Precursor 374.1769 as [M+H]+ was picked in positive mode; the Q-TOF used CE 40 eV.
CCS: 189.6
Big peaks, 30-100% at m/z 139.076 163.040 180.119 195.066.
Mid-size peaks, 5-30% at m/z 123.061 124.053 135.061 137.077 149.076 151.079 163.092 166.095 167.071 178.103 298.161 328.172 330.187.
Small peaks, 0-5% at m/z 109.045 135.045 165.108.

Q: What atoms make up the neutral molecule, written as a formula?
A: C21H24FNO4
Q: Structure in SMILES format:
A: COc1cc(OC)cc(C(C(=O)O)N2CCc3ccc(F)cc3C(C)C2)c1
